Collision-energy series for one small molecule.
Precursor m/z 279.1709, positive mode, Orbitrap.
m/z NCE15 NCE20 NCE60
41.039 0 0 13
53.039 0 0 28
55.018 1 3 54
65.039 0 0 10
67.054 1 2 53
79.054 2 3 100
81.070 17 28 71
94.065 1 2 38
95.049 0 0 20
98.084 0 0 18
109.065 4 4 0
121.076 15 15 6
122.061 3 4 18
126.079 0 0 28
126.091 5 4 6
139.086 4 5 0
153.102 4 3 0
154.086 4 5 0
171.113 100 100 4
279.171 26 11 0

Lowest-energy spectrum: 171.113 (C8H15N2O2+) on top. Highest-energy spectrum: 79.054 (C6H7+) on top.
adduct	[M+H]+
fragments	171.113 C8H15N2O2+; 126.079 C6H10N2O+; 121.076 C7H9N2+; 98.084 C5H10N2+; 95.049 C6H7O+; 81.070 C6H9+; 79.054 C6H7+; 67.054 C5H7+
formula	C15H22N2O3
smiles	COCC1(c2noc(C3CC3C3CC3)n2)CCOCC1
